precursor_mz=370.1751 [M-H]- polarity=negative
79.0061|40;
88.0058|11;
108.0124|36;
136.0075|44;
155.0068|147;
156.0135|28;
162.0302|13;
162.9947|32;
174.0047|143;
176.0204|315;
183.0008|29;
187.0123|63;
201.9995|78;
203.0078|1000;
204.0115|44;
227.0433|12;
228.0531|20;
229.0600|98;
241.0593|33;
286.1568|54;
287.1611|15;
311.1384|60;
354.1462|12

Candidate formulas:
C18H24F3N3O2 (+0.8 ppm), C13H22FN9O3 (-1.6 ppm), C15H25N5O6 (+5.1 ppm), C23H24F3N (-10.0 ppm); 58 CHNOPSFCl formulas within 10 ppm
Molecular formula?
C18H24F3N3O2
Which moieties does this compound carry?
methoxy, urea, pyridine, pyrrolidine, trifluoromethyl
In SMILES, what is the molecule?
COc1ccc(NC(=O)N2CCCC2C2CCCCC2)c(C(F)(F)F)n1
Instrument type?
Bruker timsTOF Pro 2
Energy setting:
60 eV
CCS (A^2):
186.6
